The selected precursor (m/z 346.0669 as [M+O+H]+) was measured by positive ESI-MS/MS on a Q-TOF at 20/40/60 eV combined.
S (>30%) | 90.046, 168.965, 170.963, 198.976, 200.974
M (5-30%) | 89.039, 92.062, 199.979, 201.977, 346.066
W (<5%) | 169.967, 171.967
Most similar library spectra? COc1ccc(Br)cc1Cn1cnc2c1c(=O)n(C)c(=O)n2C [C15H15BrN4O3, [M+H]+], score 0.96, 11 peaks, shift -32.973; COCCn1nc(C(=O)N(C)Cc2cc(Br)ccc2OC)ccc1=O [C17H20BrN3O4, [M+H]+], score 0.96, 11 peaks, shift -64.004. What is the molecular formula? C14H20BrNO3. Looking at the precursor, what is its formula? C14H21BrNO4+. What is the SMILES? COc1cc(Br)ccc1CN1CC(OC)CC1CO.
